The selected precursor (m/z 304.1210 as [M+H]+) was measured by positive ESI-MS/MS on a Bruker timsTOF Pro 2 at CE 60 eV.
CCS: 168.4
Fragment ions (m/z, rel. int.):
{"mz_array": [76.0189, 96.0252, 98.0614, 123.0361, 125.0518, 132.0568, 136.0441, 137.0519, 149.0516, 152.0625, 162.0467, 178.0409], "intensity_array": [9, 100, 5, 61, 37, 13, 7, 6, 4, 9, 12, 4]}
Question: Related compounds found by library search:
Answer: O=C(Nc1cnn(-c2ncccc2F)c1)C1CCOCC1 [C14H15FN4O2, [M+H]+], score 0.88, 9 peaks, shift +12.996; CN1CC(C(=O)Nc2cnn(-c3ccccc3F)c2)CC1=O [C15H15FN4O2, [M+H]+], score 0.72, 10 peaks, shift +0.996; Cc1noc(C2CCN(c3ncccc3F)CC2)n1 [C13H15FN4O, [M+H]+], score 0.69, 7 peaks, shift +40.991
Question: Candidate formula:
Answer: C14H14FN5O2
Question: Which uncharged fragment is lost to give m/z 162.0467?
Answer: C6H10N2O2
Question: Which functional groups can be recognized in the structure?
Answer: amide, pyridine, pyrazole, aryl fluoride
Question: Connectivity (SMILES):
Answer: NC(=O)C1CCC1C(=O)Nc1cnn(-c2ncccc2F)c1
